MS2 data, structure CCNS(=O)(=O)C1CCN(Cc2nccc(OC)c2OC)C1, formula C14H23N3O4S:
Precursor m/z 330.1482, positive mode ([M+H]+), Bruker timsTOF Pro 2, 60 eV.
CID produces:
# mz	I(rel)
82.0659	0.13
92.0501	1.00
107.0374	0.04
122.0606	0.05
125.0480	0.03
136.0397	0.05
137.0472	0.03
138.0557	0.10
140.0711	0.03
152.0712	0.03
